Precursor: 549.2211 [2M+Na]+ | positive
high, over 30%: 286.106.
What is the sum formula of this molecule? C14H17NO4. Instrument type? Bruker timsTOF Pro 2. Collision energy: 20 eV. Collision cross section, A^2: 232.8.
